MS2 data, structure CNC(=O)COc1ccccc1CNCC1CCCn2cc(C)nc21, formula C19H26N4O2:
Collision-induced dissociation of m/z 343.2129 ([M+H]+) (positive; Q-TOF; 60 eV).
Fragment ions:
[149.1080, 20] | [137.1079, 100] | [135.0924, 22] | [107.0496, 88] | [96.0683, 23] | [95.0610, 34] | [91.0547, 31] | [77.0394, 15]
Ion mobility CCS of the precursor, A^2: 183.4
